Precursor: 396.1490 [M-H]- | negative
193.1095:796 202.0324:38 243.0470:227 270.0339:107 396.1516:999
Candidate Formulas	C20H23N5O2S (-2.4 ppm), C17H22ClF2N7 (-7.7 ppm), C14H25F2N5O4S (-8.2 ppm), C27H24ClN (-8.7 ppm), C16H29ClFN3O3S (-9.9 ppm); 106 CHNOPSFCl formulas within 10 ppm
Formula	C20H23N5O2S
Groups	lactam; secondary amine; urea; benzene ring; piperidine; pyrrolidine; thiazole
Smiles	O=C1CCc2cc(-c3csc(NC(=O)N4CCC5CNCC5C4)n3)ccc2N1
Instrument	Bruker timsTOF Pro 2
Collision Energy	40 eV
Ccs	209.4
